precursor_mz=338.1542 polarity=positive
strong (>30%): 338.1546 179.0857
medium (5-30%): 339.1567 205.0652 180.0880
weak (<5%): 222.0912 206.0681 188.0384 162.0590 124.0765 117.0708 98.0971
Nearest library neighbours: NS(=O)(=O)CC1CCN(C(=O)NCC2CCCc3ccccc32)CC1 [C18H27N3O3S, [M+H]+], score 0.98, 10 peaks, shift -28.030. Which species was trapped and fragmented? [M+H]+. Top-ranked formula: C16H23N3O3S. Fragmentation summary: 162.0590 C6H12NO2S+. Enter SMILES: NS(=O)(=O)CC1CCN(C(=O)NC2Cc3ccccc3C2)CC1. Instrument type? Bruker timsTOF Pro 2. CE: 20 eV. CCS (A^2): 177.8.
